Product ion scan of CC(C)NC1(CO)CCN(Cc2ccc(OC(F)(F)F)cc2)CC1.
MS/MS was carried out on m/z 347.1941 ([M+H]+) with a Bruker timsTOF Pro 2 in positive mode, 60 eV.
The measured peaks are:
strong (>30%): 109.045 175.037 [C8H6F3O+]
medium (5-30%): 68.995 [CF3+]
weak (<5%): 83.029
CCS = 177.4
